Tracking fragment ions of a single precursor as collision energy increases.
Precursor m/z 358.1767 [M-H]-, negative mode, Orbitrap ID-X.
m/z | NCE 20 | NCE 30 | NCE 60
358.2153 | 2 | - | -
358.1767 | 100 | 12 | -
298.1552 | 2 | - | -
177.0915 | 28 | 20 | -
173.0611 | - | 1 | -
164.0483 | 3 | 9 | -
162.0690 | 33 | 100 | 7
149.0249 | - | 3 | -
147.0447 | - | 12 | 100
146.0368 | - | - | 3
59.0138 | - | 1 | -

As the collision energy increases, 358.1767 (C19H24N3O4-) gives way to 147.0447 (C9H7O2-) as the dominant ion.
Q: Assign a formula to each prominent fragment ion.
177.0915 C11H13O2-, 162.0690 C10H10O2-, 147.0447 C9H7O2-
Molecular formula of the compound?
C19H25N3O4
Which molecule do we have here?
2-{2-[(1,3-dimethyl-1H-pyrazol-4-yl)methyl]-6,7-dimethoxy-1,2,3,4-tetrahydroisoquinolin-1-yl}acetic acid
Deduced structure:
COc1cc2c(cc1OC)C(CC(=O)O)N(Cc1cn(C)nc1C)CC2
